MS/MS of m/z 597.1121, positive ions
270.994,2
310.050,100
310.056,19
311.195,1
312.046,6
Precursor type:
[2M+Na]+
Which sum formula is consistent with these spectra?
C15H13NO3S
Instrument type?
Bruker timsTOF Pro 2
Energy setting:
20/40/60 eV combined
Collision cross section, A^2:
235.8
